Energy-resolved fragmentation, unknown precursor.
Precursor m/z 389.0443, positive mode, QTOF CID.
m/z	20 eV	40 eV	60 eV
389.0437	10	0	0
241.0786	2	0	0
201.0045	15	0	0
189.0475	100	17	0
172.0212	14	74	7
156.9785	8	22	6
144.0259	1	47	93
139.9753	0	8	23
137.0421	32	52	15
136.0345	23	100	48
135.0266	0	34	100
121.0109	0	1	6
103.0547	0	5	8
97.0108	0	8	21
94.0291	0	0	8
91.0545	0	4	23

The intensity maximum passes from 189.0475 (C7H7F2N2O2+) at low energy to 135.0266 (C8H7S+) at high energy.
ADDUCT	[M+H]+
FORMULA	C15H14F2N2O4S2
SMILES	S1(=O)(=O)c2sccc2C(NC(=O)c2ccc(OC(F)F)cn2)CC1C
